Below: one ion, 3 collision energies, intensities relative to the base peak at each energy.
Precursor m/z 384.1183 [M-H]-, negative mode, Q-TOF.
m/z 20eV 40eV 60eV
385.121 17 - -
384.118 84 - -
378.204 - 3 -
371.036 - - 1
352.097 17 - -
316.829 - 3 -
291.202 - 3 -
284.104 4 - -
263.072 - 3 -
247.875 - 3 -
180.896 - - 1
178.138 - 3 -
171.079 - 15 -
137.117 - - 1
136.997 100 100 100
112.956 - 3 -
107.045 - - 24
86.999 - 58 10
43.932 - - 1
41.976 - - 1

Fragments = 136.997 C3F3N2O-
Formula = C17H18F3N3O4
Smiles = COC1(CNC(=O)c2cccc(-c3noc(C(F)(F)F)n3)c2)CCOCC1
